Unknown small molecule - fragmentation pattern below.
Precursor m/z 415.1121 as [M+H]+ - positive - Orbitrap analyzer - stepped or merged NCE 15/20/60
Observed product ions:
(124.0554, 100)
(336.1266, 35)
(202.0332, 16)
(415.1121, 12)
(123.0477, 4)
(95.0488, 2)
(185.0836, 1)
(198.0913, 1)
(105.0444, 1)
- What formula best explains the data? C21H19FN2O4S
- Structure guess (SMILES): CS(=O)(=O)N(CC(=O)Nc1ccc(Oc2ccccc2)cc1)c1ccccc1F
- Substance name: 2-[2-fluoro(methylsulfonyl)anilino]-N-(4-phenoxyphenyl)acetamide
